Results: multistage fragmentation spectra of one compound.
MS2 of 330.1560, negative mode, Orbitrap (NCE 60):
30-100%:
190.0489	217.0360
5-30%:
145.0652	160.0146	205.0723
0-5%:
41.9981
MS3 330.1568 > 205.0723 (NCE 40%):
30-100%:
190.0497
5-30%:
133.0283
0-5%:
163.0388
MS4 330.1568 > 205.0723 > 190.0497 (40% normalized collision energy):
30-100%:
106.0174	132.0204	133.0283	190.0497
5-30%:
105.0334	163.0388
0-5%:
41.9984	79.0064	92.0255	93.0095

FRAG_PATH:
C16H20N5O3- -(C7H11NO)-> C9H9N4O2- -(CH3)-> C8H6N4O2-
ADDUCT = [M-H]-
FORMULA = C16H21N5O3
SMILES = Cn1c(=O)c2cc(NC(=O)CCC3CCNC3)cnc2n(C)c1=O
